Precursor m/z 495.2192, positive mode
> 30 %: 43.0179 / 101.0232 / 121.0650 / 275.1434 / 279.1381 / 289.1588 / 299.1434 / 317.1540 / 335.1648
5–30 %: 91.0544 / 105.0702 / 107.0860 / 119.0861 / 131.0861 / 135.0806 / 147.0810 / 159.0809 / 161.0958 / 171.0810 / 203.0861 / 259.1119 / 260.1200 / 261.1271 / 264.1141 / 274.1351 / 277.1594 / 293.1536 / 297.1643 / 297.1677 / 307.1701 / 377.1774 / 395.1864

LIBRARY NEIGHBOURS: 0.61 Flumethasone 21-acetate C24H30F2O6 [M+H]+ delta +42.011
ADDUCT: [M+H]+
NEUTRAL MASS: 494.2116
FORMULA: C26H32F2O7
FRAGMENTS: 121.0650 C8H9O+; 101.0232 C4H5O3+; 43.0179 C2H3O+
CLASS: Lipids and lipid-like molecules > Steroids and steroid derivatives > Pregnane steroids
SMILES: CC(=O)OCC(=O)C1(OC(C)=O)C(C)CC2C3CC(F)C4=CC(=O)C=CC4(C)C3(F)C(O)CC21C
NAME: Diflorasone diacetate
INSTRUMENT: Orbitrap ID-X, MSn scans merged into one pseudo-MS2
COLLISION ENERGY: stepped or merged NCE 15/20/40/60
